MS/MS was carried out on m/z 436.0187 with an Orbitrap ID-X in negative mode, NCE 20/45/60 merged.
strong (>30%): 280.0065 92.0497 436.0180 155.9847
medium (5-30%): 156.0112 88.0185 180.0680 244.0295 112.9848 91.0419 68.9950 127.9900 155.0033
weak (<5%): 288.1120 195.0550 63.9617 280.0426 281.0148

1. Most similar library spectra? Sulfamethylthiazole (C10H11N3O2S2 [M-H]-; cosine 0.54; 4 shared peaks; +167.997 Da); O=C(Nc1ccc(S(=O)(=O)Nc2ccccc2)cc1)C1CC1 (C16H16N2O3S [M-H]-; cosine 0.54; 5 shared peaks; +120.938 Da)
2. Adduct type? [M-H]-
3. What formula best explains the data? C18H16ClN3O4S2
4. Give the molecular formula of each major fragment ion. 156.0112 C6H6NO2S-; 92.0497 C6H6N-; 91.0419 C6H5N-; 88.0185 C6H2N-; 63.9617 O2S-
5. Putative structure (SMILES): Nc1cc(Cl)c(S(=O)(=O)Nc2ccccc2)cc1S(=O)(=O)Nc1ccccc1
